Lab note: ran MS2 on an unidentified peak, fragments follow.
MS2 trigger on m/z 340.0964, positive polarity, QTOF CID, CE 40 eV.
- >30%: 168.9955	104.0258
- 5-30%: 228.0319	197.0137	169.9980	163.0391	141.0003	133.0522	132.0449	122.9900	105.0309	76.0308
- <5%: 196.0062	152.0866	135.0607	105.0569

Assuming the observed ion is [M+H]+, M is 340.0964 - 1.0073 = 339.0891 Da.
Q: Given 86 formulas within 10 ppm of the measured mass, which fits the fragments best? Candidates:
C12H11F2N7O3 -0.1 ppm, 95%
C14H17N3O5S +0.7 ppm, 99%
C13H15FN5O3P -1.6 ppm, 96%
C14H15ClFN5O2 -2.1 ppm, 95%
C9H12F3N7O4 -3.4 ppm, 95%
Fragment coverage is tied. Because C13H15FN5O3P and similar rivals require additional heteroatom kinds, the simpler C14H17N3O5S is chosen (+0.7 ppm; RDBE 8).
With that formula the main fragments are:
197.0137 C8H7NO3S+, loss of C6H11N2O2
168.9955 C7H5O3S+, loss of C7H13N3O2
141.0003 C6H5O2S+, loss of C8H13N3O3
122.9900 C6H3OS+, loss of C8H15N3O4
76.0308 C6H4+, loss of C8H14N3O5S
Hit: N-(3,5-dimethyl-1,2-oxazol-4-yl)-3-[methoxy(methyl)sulfamoyl]benzamide, C14H17N3O5S, n1oc(C)c(NC(=O)c2cccc(S(=O)(=O)N(C)OC)c2)c1C
